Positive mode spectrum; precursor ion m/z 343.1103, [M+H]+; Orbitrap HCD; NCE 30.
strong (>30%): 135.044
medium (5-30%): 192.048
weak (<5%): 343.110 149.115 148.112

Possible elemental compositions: C13H19ClN6OS (+0.2 ppm), C16H20F2N2S2 (-1.7 ppm), C18H18N2O3S (-2.3 ppm), C14H21ClF2O5 (-4.5 ppm), C15H20Cl2N4O (+4.7 ppm); 47 CHNOPSFCl formulas within 5 ppm. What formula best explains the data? C18H18N2O3S. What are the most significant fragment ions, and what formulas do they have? 192.048 C10H10NOS+, 135.044 C8H7O2+. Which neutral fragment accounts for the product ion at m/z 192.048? C8H9NO2. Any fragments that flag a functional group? 135.044 = methylenedioxybenzyl or methoxybenzoyl. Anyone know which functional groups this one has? amide, benzene ring, thiophene. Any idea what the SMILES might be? CC(C)n1cc2cc(C(=O)NCc3ccc4c(c3)OCO4)sc2c1. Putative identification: N-[(2H-1,3-BENZODIOXOL-5-YL)METHYL]-5-(PROPAN-2-YL)-5H-THIENO[2,3-C]PYRROLE-2-CARBOXAMIDE.
